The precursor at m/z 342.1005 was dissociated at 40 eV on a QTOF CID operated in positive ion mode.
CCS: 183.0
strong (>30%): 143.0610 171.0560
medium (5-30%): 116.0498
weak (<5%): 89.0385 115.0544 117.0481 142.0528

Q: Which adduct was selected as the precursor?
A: [M+H]+
Q: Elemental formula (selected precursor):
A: C18H17ClN3O2+
Q: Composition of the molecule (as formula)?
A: C18H16ClN3O2
Q: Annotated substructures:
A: amide, methoxy, benzene ring, pyrazole, aryl chloride
Q: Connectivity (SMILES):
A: COc1cc(Cl)c(C)cc1NC(=O)c1ccc(-n2cccn2)cc1
Q: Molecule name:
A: N-(4-chloro-2-methoxy-5-methylphenyl)-4-(1H-pyrazol-1-yl)benzamide
